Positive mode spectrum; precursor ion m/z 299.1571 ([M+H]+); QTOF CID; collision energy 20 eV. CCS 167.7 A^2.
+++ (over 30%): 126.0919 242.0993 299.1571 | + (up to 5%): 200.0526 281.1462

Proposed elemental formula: C15H20F2N2O2
Formula, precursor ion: C15H21F2N2O2+
Exam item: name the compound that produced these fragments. N-[3-(difluoromethoxy)-4-methylphenyl]-2-ethylpyrrolidine-3-carboxamide
Resolved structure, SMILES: CCC1NCCC1C(=O)Nc1ccc(C)c(OC(F)F)c1
